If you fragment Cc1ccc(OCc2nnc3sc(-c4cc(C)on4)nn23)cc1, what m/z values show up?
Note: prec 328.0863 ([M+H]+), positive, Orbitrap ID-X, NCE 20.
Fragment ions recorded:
{328.086, 47},{221.037, 34},{220.029, 100},{83.990, 27}
